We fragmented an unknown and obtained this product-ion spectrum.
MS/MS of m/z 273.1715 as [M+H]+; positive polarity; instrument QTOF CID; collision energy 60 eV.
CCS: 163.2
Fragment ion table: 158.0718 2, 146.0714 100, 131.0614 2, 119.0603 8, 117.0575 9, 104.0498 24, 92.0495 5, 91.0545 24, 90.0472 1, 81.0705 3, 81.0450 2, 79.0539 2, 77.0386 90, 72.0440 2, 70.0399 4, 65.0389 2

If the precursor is [M+H]+, then M = 273.1715 - 1.0073 = 272.1642 Da.
Within 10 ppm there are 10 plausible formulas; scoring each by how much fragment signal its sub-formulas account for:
C15H20N4O +1.9 ppm, 100%
C12H21FN4O2 -2.3 ppm, 52%
C13H25N2O2P -4.2 ppm, 51%
C8H17FN10 +7.5 ppm, 64%
Fragment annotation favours C15H20N4O, with a +1.9 ppm error and RDBE of 8.
How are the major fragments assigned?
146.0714 C8H8N3+, loss of C7H13NO
92.0495 C6H6N+, loss of C9H15N3O
81.0705 C6H9+, loss of C9H12N4O
77.0386 C6H5+, loss of C9H16N4O; phenyl
70.0399 C2H4N3+, loss of C13H17NO
The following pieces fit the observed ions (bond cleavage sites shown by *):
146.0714 *c1nncn1-c1ccccc1
77.0386 *c1ccccc1
70.0399 *c1nncn1*
Output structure CC1(C)CC(NCc2nncn2-c2ccccc2)CO1, formula C15H20N4O.
